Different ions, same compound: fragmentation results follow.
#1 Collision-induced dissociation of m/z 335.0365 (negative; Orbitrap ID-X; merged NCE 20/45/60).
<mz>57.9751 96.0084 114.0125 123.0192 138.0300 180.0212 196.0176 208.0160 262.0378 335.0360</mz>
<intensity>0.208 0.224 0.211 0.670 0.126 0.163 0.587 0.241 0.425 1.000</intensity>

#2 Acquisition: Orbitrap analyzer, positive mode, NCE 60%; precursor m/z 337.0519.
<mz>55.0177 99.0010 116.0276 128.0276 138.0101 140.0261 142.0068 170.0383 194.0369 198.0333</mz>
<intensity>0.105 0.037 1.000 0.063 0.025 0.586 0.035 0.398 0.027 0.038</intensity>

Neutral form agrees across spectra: 336.0438 from 335.0365 as [M-H]-, 336.0446 from 337.0519 as [M+H]+.
Identify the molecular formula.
C14H13ClN4O2S
Fragmentation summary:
from the [M-H]- precursor, 123.0192 C5H3N2O2-, 114.0125 C3H4N3S-, 96.0084 C4H2NO2-
Write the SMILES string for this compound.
Cc1nnc(NC(=O)C2CC(=O)N(c3ccc(Cl)cc3)C2)s1
